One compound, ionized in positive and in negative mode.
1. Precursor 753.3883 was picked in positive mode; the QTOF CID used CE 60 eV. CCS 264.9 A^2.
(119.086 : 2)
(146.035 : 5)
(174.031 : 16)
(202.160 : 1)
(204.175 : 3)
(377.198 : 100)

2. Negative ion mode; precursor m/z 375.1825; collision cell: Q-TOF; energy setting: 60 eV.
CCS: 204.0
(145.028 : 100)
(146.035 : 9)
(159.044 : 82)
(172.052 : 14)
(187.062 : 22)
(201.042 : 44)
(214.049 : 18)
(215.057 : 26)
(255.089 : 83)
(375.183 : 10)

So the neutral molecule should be 376.1905 from 753.3883 as [2M+H]+; 376.1898 from 375.1825 as [M-H]-.
Question: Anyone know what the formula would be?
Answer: C22H24N4O2
Question: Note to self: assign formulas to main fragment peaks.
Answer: from the [M-H]- precursor, 255.089 C13H11N4O2-; 215.057 C10H7N4O2-; 214.049 C10H6N4O2-; 201.042 C9H5N4O2-; 187.062 C9H7N4O-
Question: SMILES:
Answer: Cc1ccc(CC2CCN(C(=O)c3cc4c(=O)[nH]cnc4cn3)CC2)cc1C
